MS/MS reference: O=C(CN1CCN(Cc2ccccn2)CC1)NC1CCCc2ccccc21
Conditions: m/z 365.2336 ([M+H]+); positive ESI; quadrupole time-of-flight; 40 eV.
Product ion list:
(131.086 1.00)
(190.135 0.26)
(235.156 0.14)
(98.084 0.14)
(91.055 0.09)
(135.092 0.09)
(133.077 0.05)
(147.092 0.05)
(97.077 0.04)
(129.071 0.03)
(116.063 0.02)
